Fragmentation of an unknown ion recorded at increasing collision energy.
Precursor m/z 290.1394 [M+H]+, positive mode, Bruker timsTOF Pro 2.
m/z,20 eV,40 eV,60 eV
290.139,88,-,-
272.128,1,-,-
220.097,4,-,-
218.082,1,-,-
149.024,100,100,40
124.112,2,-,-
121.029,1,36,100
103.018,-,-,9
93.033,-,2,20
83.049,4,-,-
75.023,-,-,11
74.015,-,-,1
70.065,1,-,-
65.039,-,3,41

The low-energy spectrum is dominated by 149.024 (C8H5O3+), the high-energy spectrum by 121.029 (C7H5O2+).
{"formula": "C16H19NO4", "smiles": "O=C(O)c1cccc(C(=O)N(CC2CCOC2)C2CC2)c1", "name": "3-{cyclopropyl[(oxolan-3-yl)methyl]carbamoyl}benzoic acid"}
